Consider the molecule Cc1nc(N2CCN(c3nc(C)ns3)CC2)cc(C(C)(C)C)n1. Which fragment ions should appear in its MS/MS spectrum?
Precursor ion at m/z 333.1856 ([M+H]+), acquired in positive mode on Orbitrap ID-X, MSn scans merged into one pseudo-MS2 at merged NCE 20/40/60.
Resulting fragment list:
large [30-100%]:
333.185 260.187 244.156 192.149 177.126 176.118 168.059 162.102 149.107 127.032 100.021 58.995
medium [5-30%]:
245.163 230.140 149.095 80.049 78.034 74.006 68.049 42.034
